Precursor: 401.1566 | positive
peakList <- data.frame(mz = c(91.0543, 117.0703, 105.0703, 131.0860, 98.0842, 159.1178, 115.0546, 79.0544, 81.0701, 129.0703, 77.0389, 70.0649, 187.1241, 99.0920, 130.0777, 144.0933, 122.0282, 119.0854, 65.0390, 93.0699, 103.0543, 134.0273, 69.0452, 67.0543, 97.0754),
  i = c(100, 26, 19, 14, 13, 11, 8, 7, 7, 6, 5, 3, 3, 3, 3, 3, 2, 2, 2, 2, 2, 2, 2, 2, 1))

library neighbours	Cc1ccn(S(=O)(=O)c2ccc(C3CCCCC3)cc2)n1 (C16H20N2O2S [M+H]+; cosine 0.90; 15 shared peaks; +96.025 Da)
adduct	[M+H]+
formula	C18H28N2O4S2
fragments	159.1178 C12H15+; 131.0860 C10H11+; 117.0703 C9H9+; 115.0546 C9H7+; 105.0703 C8H9+; 98.0842 C5H10N2+; 91.0543 C7H7+; 79.0544 C6H7+
smiles	C1CCN(S(=O)(=O)c2ccc(C3CCCCC3)cc2)CCN1S(C)(=O)=O
instrument	Bruker timsTOF Pro 2
collision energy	60 eV
ccs	192.4
